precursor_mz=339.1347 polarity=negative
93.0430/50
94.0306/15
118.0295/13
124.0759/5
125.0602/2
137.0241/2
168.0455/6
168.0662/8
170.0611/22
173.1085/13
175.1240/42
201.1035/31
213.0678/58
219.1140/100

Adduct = [M-H]-
Neutral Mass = 340.1423
Candidate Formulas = C9H18F2N8O4 (+0.2 ppm), C19H20N2O4 (-1.0 ppm), C20H21FN2S (+3.0 ppm), C13H26Cl2N4O2 (-3.8 ppm), C9H21FN8O3S (-6.3 ppm); 65 CHNOPSFCl formulas within 10 ppm
Formula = C19H20N2O4
Fragments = 213.0678 C12H9N2O2-; 201.1035 C12H13N2O-; 170.0611 C11H8NO-; 118.0295 C7H4NO-; 94.0306 C5H4NO-
Groups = carboxylic acid; amide; benzene ring; pyridine
Smiles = O=C(NC1CCC(C(=O)O)CC1)c1ccccc1Oc1cccnc1
Instrument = Bruker timsTOF Pro 2
Collision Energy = 40 eV
Ccs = 179.2
